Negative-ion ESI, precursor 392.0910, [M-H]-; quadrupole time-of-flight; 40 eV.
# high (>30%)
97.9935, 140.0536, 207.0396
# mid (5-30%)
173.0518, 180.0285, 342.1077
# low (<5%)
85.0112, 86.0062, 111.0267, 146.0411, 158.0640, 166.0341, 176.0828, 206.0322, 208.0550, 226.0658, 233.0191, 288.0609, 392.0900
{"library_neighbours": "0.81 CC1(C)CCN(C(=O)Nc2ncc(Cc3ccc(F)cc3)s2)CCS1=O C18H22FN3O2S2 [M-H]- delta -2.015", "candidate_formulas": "C9H22F2N7O2PS2 (+0.2 ppm), C18H20FN3O2S2 (+0.5 ppm), C13H20F4NO6P (+4.7 ppm), C11H20ClF3N5O3P (+9.8 ppm); 156 CHNOPSFCl formulas within 10 ppm", "formula": "C18H20FN3O2S2", "fragments": "207.0396 C10H8FN2S-; 140.0536 C7H10NS-; 97.9935 C3H2N2S-", "rdbe": "10", "groups": "urea; benzene ring; thiazole; aryl fluoride", "smiles": "C1CC2CCN(C(=O)Nc3ncc(Cc4ccc(F)cc4)s3)CC1S2=O"}
